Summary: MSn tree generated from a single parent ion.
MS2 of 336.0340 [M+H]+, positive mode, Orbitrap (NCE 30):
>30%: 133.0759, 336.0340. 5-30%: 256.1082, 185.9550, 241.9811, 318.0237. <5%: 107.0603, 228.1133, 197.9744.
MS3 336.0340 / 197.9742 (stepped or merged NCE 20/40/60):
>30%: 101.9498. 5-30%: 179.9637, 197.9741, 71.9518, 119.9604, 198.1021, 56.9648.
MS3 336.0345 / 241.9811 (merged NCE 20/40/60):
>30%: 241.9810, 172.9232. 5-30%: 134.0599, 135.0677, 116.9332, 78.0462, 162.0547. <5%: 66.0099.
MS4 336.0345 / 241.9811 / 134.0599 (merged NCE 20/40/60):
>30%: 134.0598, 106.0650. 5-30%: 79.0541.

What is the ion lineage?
C14H15BrN3O2+, minus C5H6N2 gives C9H9BrNO2+, minus CHBrO gives C8H8NO+
1. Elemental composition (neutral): C14H14BrN3O2
2. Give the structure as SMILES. CN(C(=O)c1ccc(Br)o1)C1CN(c2ccccn2)C1
